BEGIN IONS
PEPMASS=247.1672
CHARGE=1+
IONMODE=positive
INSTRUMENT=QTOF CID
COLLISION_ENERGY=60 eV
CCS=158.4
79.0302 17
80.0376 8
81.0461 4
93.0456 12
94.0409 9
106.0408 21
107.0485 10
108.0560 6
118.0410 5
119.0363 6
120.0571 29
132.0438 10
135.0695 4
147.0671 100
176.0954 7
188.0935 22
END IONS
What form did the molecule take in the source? [M+H]+. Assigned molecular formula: C12H18N6. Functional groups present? tertiary amine, pyrazole, pyrimidine. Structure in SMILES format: Cc1nc(N2CC(N(C)C)C2)c2cnn(C)c2n1.
